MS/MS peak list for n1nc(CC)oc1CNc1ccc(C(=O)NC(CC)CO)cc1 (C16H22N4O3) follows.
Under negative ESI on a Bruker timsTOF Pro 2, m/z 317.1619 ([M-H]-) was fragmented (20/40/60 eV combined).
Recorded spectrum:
# LOW ABUNDANCE [≤ 5 %]
104.0516 [C7H6N-]	119.0369	120.0451 [C7H6NO-]	188.0584	205.0980 [C11H13N2O2-]	217.0991
# LESS ABUNDANT [5–30 %]
92.0506 [C6H6N-]	317.1614 [C16H21N4O3-]
# ABUNDANT [> 30 %]
207.1141 [C11H15N2O2-]	219.1136 [C12H15N2O2-]
